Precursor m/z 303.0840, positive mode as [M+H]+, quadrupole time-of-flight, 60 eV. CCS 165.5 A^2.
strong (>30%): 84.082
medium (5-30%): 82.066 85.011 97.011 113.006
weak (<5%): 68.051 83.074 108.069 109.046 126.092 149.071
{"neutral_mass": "302.0759", "fragments": "97.011 C5H5S+; 85.011 C4H5S+; 84.082 C5H10N+", "formula": "C12H18N2O3S2", "rdbe": "5", "groups": "amide; sulfonamide; piperidine; thiophene", "smiles": "CC(=O)N1CCC(NS(=O)(=O)c2ccc(C)s2)CC1"}
